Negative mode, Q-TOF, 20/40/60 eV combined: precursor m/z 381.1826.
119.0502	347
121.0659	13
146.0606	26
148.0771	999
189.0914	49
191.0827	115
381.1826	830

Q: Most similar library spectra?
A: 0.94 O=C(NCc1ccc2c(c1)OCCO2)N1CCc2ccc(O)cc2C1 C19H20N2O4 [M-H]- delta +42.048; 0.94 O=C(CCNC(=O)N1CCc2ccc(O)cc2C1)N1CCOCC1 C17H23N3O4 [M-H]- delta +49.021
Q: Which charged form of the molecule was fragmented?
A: [M-H]-
Q: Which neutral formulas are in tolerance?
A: C22H32ClFS (+0.4 ppm), C22H26N2O4 (+1.6 ppm), C18H30F3O3P (+3.7 ppm), C12H28Cl2N10 (+6.1 ppm); 73 CHNOPSFCl formulas within 10 ppm
Q: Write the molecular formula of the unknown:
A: C22H26N2O4
Q: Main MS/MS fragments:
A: 191.0827 C10H11N2O2-, 189.0914 C12H13O2-, 148.0771 C9H10NO-, 119.0502 C8H7O-
Q: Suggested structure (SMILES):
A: CC(C)C(NC(=O)N1CCc2ccc(O)cc2C1)c1ccc2c(c1)OCCO2
